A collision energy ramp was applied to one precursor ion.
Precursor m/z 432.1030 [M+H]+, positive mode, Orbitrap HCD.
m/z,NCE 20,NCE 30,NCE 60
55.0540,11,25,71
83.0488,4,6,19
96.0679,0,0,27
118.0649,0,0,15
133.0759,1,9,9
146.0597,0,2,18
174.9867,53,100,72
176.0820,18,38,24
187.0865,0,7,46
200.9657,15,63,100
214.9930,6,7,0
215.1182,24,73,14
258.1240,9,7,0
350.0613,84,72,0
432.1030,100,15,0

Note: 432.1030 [C19H23BrN5O2+] is the top peak at low CE, replaced by 200.9657 [C6H6BrN2O+] once the energy is high.
{"formula": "C19H22BrN5O2", "smiles": "CC(=NNC(=O)c1c(Br)c(C)nn1C)c1cccc(NC(=O)C2CCC2)c1"}
